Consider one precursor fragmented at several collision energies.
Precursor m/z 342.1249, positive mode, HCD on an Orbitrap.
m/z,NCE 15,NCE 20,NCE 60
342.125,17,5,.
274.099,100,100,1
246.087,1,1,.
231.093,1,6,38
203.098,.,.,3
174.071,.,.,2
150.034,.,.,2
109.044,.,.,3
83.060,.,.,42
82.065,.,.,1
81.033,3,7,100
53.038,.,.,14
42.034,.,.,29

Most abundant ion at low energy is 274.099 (C14H13FN3O2+); at high energy it is 81.033 (C5H5O+).
{"adduct": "[M+H]+", "fragments": "274.099 C14H13FN3O2+; 231.093 C13H12FN2O+; 83.060 C4H7N2+; 81.033 C5H5O+; 53.038 C4H5+; 42.034 C2H4N+", "formula": "C18H16FN3O3", "smiles": "CN1C(=O)NC(c2ccc(F)cc2)C2=C1CN(Cc1ccco1)C2=O"}
